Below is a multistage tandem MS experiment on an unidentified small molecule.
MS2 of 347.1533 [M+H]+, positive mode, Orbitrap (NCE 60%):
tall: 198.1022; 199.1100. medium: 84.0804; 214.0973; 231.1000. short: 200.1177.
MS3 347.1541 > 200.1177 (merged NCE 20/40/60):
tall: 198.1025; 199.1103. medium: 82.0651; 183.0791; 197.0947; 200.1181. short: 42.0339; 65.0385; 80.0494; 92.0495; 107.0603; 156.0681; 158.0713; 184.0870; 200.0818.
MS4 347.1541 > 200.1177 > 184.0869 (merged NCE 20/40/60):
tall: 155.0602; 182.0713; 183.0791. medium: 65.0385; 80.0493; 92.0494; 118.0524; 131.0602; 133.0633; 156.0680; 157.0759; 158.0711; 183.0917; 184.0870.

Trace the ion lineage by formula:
C17H23N4O2S+ -(C5H9NO2S)-> C12H14N3+ -(CH4)-> C11H10N3+
MolecularFormula: C17H22N4O2S. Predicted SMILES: Cc1cc(C)nc(Nc2ccc(S(=O)(=O)N3CCCCC3)cc2)n1.
